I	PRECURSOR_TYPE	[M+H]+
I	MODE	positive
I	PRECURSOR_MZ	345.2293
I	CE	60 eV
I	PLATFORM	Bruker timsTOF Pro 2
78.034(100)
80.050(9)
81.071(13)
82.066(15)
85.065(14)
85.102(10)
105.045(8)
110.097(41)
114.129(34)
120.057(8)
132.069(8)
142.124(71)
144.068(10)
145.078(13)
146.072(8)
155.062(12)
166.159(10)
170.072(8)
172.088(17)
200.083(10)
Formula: C19H28N4O2
Smiles: COC1(c2nc(-c3ccccn3)no2)CCN(CCC(C)(C)C)CC1
